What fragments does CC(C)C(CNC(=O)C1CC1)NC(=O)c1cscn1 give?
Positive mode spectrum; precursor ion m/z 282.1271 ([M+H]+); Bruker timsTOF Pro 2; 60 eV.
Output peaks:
High [>30%]: [111.986 [C4H2NOS+]]
Mid [5-30%]: [69.034 [C4H5O+]; 83.991 [C3H2NS+]; 111.002 [C4H3N2S+]]
